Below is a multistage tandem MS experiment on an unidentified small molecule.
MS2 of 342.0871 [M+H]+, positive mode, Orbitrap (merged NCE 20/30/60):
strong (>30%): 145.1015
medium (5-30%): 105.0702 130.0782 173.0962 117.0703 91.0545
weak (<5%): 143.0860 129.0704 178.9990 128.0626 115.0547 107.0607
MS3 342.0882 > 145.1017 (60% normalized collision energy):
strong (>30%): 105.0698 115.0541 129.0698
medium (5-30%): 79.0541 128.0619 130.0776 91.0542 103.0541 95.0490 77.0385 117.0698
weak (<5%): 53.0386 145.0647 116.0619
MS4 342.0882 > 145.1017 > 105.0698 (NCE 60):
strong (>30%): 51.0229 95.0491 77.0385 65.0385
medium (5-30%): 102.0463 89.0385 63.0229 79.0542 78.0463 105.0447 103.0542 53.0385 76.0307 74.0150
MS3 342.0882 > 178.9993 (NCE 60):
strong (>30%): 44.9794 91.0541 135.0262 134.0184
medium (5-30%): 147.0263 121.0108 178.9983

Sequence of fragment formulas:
C15H15F3N3OS+ -(C4H2F3N3OS)-> C11H13+ -(C3H4)-> C8H9+
FORMULA	C15H14F3N3OS
SMILES	Cc1cc(C)cc(C2(C(=O)Nc3nnc(C(F)(F)F)s3)CC2)c1
